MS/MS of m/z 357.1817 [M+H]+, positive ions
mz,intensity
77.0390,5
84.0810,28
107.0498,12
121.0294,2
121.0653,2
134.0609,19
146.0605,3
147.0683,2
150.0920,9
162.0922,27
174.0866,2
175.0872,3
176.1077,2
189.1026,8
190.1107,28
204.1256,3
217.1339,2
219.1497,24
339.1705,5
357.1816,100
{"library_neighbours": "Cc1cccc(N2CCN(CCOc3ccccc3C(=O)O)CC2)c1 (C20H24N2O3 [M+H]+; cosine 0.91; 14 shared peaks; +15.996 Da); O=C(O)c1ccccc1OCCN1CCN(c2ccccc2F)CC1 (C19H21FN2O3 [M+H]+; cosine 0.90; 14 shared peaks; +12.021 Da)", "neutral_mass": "356.1736", "formula": "C20H24N2O4", "fragments": "219.1497 C13H19N2O+, 190.1107 C11H14N2O+, 189.1026 C11H13N2O+, 162.0922 C10H12NO+, 150.0920 C9H12NO+, 134.0609 C8H8NO+, 107.0498 C7H7O+, 84.0810 C5H10N+", "smiles": "COc1cccc(N2CCN(CCOc3ccccc3C(=O)O)CC2)c1", "name": "2-{2-[4-(3-methoxyphenyl)piperazin-1-yl]ethoxy}benzoic acid", "instrument": "Bruker timsTOF Pro 2", "collision_energy": "20/40/60 eV combined", "ccs": "188.7"}
